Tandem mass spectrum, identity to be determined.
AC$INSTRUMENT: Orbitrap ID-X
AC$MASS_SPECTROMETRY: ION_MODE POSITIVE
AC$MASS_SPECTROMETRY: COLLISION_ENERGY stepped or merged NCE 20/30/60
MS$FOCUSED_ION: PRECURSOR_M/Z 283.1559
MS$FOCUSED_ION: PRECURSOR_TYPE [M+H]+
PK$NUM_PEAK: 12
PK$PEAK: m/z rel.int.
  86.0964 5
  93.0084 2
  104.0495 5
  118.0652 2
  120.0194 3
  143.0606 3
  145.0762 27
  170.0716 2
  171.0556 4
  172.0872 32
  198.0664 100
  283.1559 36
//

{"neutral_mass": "282.1481", "formula": "C16H18N4O", "rdbe": "10", "smiles": "CC1(NC(=O)Nc2cnc(-c3ccccc3)nc2)CCC1"}
